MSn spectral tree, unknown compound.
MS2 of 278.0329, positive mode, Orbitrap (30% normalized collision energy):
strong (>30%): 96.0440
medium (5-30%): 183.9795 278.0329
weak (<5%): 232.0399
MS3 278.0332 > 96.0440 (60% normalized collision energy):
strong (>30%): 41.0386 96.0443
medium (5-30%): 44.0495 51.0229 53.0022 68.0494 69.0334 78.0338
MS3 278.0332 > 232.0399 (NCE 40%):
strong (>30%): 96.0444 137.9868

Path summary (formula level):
C12H9ClN3O3+ -(C7H3ClN2O2)-> C5H6NO+
C12H9ClN3O3+ -(NO2)-> C12H9ClN2O+
adduct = [M+H]+
formula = C12H8ClN3O3
smiles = O=C(Nc1ccncc1)c1cc([N+](=O)[O-])ccc1Cl
